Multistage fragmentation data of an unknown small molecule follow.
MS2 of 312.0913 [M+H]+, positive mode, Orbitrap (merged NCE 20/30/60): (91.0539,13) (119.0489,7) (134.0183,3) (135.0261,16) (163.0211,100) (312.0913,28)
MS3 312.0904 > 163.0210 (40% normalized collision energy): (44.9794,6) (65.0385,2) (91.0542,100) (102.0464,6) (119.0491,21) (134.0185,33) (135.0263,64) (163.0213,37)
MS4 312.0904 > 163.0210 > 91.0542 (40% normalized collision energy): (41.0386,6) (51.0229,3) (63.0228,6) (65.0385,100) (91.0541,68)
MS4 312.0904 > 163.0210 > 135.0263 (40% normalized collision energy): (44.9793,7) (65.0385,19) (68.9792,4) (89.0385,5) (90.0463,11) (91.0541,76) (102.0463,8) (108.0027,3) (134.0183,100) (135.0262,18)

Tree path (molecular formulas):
C15H14N5OS+ -(C6H7N5)-> C9H7OS+ -(CO)-> C8H7S+
Which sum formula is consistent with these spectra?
C15H13N5OS
SMILES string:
Cc1cc(NCc2cc(-c3ccco3)cs2)n2ncnc2n1
Compound:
N-{[4-(furan-2-yl)thiophen-2-yl]methyl}-5-methyl-[1,2,4]triazolo[1,5-a]pyrimidin-7-amine
